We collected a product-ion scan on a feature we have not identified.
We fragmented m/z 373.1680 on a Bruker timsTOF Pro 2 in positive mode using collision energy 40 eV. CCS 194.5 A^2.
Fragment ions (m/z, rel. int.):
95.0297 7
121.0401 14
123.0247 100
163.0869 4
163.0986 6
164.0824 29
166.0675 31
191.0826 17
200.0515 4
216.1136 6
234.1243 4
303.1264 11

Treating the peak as [M+H]+ leaves a neutral of 373.1680 - 1.0073 = 372.1607 Da.
Of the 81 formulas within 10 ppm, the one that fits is C19H21FN4O3 (+2.6 ppm, RDBE 11).
Main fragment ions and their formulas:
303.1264 C15H16FN4O2+, loss of C4H6O
216.1136 C12H14N3O+, loss of C7H8FNO2
166.0675 C9H9FNO+, loss of C10H13N3O2
163.0869 C9H11N2O+, loss of C10H11FN2O2
123.0247 C7H4FO+, loss of C12H18N4O2
121.0401 C6H5N2O+, loss of C13H17FN2O2
95.0297 C6H4F+, loss of C13H18N4O3
Cleaved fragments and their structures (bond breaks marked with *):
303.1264 *Nc1cc(C(=O)NCCNC(=O)c2ccccc2F)ccn1
166.0675 *CCNC(=O)c1ccccc1F
163.0869 *c1ccnc(NC(=O)C(C)C)c1
123.0247 *C(=O)c1ccccc1F
The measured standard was 2-fluoro-N-(2-{[2-(2-methylpropanamido)pyridin-4-yl]formamido}ethyl)benzamide (C19H21FN4O3), SMILES CC(C)C(=O)Nc1cc(C(=O)NCCNC(=O)c2ccccc2F)ccn1.
